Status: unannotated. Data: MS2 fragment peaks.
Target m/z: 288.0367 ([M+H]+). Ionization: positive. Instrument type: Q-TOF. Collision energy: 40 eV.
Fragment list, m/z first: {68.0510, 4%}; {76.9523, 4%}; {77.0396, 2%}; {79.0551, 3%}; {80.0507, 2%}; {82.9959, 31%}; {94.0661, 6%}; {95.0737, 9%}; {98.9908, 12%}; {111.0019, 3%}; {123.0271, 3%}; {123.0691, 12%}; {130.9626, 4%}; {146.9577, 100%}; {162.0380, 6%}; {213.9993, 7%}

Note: [M+H]+ assumed; M = 288.0367 - 1.0073 = 287.0294 Da.
Tolerance 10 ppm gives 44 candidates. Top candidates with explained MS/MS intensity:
C11H13NO4S2 +2.9 ppm, 99%
C8H9ClF3N3O3 +3.4 ppm, 98%
C7H9F3N3O4P +4.0 ppm, 98%
C9H10N3O6P -4.5 ppm, 98%
Since C11H13NO4S2 explains more fragment intensity than any rival, it was chosen (+2.9 ppm, RDBE 6).
Identify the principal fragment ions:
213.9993 C8H8NO2S2+, loss of C3H6O2
146.9577 C4H3O2S2+, loss of C7H11NO2
123.0691 C7H9NO+, loss of C4H5O3S2
95.0737 C6H9N+, loss of C5H5O4S2
82.9959 C4H3S+, loss of C7H11NO4S
Our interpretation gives 7-(thiophene-3-sulfonyl)-7-azabicyclo[2.2.1]heptane-2-carboxylic acid (C11H13NO4S2): S(=O)(=O)(c1ccsc1)N1C2CCC1C(C(=O)O)C2
